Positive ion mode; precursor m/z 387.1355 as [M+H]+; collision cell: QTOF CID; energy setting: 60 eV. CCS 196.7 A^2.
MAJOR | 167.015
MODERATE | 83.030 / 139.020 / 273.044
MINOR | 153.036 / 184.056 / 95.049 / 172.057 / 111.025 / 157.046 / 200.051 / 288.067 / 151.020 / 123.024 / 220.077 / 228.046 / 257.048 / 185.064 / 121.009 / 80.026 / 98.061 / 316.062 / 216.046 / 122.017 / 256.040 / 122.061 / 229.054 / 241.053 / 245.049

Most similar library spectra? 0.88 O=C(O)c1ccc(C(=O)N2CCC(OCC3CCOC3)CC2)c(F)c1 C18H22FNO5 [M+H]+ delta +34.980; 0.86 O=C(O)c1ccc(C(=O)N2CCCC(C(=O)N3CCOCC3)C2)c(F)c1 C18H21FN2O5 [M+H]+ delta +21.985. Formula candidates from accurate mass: C20H19FN2O5 (+1.1 ppm), C17H32Cl2OS2 (+2.7 ppm), C23H18F4O (-3.0 ppm), C19H24ClFO5 (-3.6 ppm), C23H19ClN4 (-4.1 ppm); 142 CHNOPSFCl formulas within 10 ppm. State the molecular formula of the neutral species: C20H19FN2O5. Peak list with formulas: 167.015 C8H4FO3+, 153.036 C8H6FO2+, 139.020 C7H4FO2+. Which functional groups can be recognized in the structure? carboxylic acid; amide; methoxy; benzene ring; pyrrolidine; aryl fluoride. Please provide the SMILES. COc1ccc(C(=O)N2CCCC2)cc1NC(=O)c1ccc(C(=O)O)cc1F.
